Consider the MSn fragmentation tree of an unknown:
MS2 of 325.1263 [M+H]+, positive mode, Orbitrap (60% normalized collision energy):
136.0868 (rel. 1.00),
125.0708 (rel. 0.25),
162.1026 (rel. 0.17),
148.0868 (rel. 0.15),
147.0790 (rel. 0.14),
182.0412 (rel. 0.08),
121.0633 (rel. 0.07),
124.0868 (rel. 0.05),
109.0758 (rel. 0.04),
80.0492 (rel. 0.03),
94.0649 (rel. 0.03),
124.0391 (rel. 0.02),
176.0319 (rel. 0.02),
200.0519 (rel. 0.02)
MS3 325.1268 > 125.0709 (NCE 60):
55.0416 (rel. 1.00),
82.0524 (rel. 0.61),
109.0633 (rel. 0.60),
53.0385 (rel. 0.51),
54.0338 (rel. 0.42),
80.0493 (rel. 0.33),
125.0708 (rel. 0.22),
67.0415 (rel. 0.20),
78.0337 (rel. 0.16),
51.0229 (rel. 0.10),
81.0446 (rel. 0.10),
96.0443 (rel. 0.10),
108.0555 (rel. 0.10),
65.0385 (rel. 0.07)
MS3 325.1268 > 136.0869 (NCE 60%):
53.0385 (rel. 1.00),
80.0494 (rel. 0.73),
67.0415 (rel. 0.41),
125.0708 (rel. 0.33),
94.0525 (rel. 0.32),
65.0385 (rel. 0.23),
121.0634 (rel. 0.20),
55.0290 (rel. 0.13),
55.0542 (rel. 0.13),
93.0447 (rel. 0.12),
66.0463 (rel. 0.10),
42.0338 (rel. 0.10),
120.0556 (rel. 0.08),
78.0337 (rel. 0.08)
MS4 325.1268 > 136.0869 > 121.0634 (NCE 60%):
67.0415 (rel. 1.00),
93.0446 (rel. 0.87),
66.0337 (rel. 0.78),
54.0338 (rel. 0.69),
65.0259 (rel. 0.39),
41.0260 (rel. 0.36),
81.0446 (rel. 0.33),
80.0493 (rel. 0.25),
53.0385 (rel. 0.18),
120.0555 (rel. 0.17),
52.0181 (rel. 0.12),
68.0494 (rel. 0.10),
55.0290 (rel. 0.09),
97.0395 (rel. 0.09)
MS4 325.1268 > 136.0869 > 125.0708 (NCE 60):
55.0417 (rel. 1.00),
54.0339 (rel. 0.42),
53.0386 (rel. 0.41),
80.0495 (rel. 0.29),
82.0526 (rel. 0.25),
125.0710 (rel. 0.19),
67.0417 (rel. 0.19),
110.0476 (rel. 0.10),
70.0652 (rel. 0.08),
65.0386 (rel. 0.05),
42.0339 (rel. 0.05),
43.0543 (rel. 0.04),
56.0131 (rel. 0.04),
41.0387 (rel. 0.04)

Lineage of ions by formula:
C15H16F3N4O+ -(C8H6F3NO)-> C7H10N3+ -(CH3)-> C6H7N3+
1. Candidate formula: C15H15F3N4O
2. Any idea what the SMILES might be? CCc1cnc(N2CC(Oc3ccnc(C(F)(F)F)c3)C2)nc1
